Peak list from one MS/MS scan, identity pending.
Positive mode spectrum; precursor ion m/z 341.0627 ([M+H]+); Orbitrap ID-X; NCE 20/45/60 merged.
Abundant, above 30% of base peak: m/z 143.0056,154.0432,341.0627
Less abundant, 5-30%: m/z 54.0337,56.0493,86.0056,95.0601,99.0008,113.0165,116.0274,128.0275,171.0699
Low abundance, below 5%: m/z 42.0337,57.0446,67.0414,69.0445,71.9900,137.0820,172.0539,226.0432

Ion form [M+H]+; neutral M computed as 341.0627 - 1.0073 = 340.0554.
Within 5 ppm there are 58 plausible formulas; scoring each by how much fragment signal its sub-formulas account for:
C12H10F2N6O2S +0.1 ppm, 100%
C14H14ClFN4OS -2.0 ppm, 100%
C9H11F3N6O3S -3.3 ppm, 100%
C9H17ClN6O2S2 +3.3 ppm, 100%
Fragment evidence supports C14H14ClFN4OS and C12H10F2N6O2S equally; accepted formula C14H14ClFN4OS at -2.0 ppm with RDBE 9.
Working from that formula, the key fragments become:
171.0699 C6H11N4S+, loss of C8H4ClFO
154.0432 C6H8N3S+, loss of C8H7ClFNO
143.0056 C7H5ClF+, loss of C7H10N4OS
95.0601 C5H7N2+, loss of C9H8ClFN2OS
56.0493 C3H6N+, loss of C11H9ClFN3OS
Fragment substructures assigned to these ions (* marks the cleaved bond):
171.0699 *NC1CN(c2nnc(C)s2)C1
154.0432 *C1CN(c2nnc(C)s2)C1
143.0056 *Cc1c(F)cccc1Cl
56.0493 *C1CN(*)C1
The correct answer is 2-(2-Chloro-6-fluorophenyl)-N-[1-(5-methyl-1,3,4-thiadiazol-2-yl)azetidin-3-yl]acetamide, C14H14ClFN4OS, SMILES Cc1nnc(N2CC(NC(=O)Cc3c(F)cccc3Cl)C2)s1.
